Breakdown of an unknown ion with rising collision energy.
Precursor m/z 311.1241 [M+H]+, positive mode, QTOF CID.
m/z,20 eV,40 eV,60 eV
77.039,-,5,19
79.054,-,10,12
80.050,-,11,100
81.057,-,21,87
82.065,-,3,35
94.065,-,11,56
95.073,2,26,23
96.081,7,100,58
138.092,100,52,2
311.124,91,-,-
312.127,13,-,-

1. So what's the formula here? C12H20F2N2O3S
2. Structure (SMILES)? FC(C)(F)CCS(=O)(=O)NC(C)Cc1c(C)noc1C
3. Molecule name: N-[1-(3,5-dimethyl-1,2-oxazol-4-yl)propan-2-yl]-3,3-difluorobutane-1-sulfonamide
